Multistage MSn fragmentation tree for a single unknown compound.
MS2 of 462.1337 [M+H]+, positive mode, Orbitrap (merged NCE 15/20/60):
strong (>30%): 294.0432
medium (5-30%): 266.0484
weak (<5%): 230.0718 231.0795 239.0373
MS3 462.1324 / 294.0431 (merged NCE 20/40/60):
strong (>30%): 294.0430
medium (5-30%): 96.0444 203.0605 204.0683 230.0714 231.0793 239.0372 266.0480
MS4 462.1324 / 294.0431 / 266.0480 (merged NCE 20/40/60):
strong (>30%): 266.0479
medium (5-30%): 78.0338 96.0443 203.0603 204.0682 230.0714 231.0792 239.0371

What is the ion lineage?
C24H21ClN5O3+, minus C8H12N2O2 gives C16H9ClN3O+, minus CO gives C15H9ClN3+
Q: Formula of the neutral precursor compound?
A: C24H20ClN5O3
Q: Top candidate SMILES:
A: COc1ccc(CNC(=O)c2cc(-c3cncc(Cl)c3)cnc2-c2ccccn2)nc1OC
